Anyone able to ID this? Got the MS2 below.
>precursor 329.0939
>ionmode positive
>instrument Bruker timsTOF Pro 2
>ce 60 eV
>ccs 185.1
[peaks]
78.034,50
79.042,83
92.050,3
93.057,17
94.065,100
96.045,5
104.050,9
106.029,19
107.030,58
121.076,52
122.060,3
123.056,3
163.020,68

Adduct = [M+H]+
Formula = C17H13FN2O4
Groups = ester; amide; benzene ring; pyridine; furan; aryl fluoride
Smiles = O=C(NCCOC(=O)c1cc2cc(F)ccc2o1)c1ccncc1
Name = 2-[(pyridin-4-yl)formamido]ethyl 5-fluoro-1-benzofuran-2-carboxylate
